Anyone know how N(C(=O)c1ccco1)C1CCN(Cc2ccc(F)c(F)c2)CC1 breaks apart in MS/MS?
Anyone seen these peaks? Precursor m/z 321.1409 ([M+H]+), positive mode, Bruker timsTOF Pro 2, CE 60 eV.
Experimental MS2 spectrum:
95.0137:2% [C5H3O2+]
101.0206:9%
107.0300:5%
127.0360:100% [C7H5F2+]
